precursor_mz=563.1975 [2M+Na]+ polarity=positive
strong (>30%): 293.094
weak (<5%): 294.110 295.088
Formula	C12H18N2O3S
Instrument	Bruker timsTOF Pro 2
Collision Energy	20 eV
Ccs	245.1
